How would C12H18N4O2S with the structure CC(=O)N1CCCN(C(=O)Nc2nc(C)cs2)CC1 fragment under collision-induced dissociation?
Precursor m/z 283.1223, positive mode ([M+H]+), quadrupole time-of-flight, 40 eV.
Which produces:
84.081 8 C5H10N+
100.077 45 C5H10NO+
101.107 27 C5H13N2+
114.002 6
126.093 4 C7H12NO+
127.086 3 C6H11N2O+
141.012 100 C5H5N2OS+
143.119 25 C7H15N2O+
